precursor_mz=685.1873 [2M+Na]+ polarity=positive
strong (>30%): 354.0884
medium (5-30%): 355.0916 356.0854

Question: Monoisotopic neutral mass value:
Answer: 331.0987
Question: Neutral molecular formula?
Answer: C15H19ClFNO4
Question: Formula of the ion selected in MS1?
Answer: C30H38Cl2F2N2NaO8+
Question: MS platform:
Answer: Bruker timsTOF Pro 2
Question: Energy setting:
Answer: stepped 20/40/60 eV
Question: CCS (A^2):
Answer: 260.7
